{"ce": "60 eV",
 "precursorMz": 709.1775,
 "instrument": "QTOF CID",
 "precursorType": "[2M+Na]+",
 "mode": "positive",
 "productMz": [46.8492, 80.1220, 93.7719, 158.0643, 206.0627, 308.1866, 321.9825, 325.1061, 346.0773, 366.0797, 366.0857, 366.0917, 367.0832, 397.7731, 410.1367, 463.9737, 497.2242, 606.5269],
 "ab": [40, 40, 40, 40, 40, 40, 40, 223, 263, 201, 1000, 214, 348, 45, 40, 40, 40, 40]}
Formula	C15H13F4N3O2
Precursor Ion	C30H26F8N6NaO4+
